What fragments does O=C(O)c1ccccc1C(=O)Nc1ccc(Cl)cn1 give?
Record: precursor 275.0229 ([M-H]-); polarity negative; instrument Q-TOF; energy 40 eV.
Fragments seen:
77.040: 6 (C6H5-)
89.998: 7
117.008: 24 (C6HN2O-)
127.007: 100 (C5H4ClN2-)
127.990: 28
152.986: 81 (C6H2ClN2O-)
195.056: 4 (C12H7N2O-)
203.038: 2 (C11H8ClN2-)
231.033: 49 (C12H8ClN2O-)
